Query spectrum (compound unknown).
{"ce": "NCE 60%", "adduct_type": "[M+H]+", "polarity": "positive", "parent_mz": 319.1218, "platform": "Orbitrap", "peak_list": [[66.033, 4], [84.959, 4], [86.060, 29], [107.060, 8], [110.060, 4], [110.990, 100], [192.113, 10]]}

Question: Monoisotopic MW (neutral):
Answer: 318.1150
Question: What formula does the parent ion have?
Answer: C15H19N4O2S+
Question: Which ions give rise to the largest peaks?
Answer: 192.113 C10H14N3O+; 110.990 C5H3OS+; 107.060 C6H7N2+; 86.060 C4H8NO+; 66.033 C4H4N+
Question: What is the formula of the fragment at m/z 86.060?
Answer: C4H8NO+
Question: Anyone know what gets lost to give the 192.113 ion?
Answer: C5H5NOS
Question: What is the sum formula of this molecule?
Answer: C15H18N4O2S
Question: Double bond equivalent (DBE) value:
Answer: 9
Question: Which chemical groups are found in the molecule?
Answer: amide, morpholine, thiophene, pyrimidine
Question: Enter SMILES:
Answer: C1COCCN1c1cc(C)nc(CNC(=O)c2cccs2)n1
